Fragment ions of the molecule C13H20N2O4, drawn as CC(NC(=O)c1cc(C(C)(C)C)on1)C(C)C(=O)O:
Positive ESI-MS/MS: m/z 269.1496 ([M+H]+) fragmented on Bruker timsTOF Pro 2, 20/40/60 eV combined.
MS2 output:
83.0499(257)(C5H7O+) 139.0506(26)(C6H7N2O2+) 152.0709(916)(C8H10NO2+) 169.0972(27)(C8H13N2O2+) 170.0817(50) 195.1132(999)(C10H15N2O2+) 251.1397(209)(C13H19N2O3+)
Ion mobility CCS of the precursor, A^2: 166.9
